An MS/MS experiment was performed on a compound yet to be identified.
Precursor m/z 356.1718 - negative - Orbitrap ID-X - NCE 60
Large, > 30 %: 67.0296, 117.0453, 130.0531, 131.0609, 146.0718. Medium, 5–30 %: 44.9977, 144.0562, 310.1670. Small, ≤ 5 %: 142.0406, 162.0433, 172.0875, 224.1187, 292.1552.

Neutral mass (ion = [M+HCOO]-): 356.1718 - 44.9982 = 311.1736 Da.
For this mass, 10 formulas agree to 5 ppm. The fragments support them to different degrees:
C12H21F4N5 +0.9 ppm, 36%
C17H21N5O -3.3 ppm, 100%
C9H23ClFN9 -4.2 ppm, 38%
Result: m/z 292.1552 explained (C17H18N5-, C17H21N5O); not explained (C9H23ClFN9).
Since C17H21N5O explains more fragment intensity than any rival, it was chosen (-3.3 ppm, RDBE 10).
Subformula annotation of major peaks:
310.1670 C17H20N5O-, loss of formic acid from the adduct (CH2O2)
146.0718 C8H8N3-, loss of C10H14N2O3
144.0562 C8H6N3-, loss of C10H16N2O3
131.0609 C8H7N2-, loss of C10H15N3O3
130.0531 C8H6N2-, loss of C10H16N3O3
117.0453 C7H5N2-, loss of C11H17N3O3
67.0296 C3H3N2-, loss of C15H19N3O3
Interpreted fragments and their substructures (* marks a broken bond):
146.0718 *NCc1cccc2cn[nH]c12
144.0562 *NCc1cccc2cn[nH]c12
131.0609 *Cc1cccc2cn[nH]c12
130.0531 *Cc1cccc2cn[nH]c12
Taken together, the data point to OC1CC(Cn2cccn2)CC1NCc1cccc2cn[nH]c12 (C17H21N5O).
Other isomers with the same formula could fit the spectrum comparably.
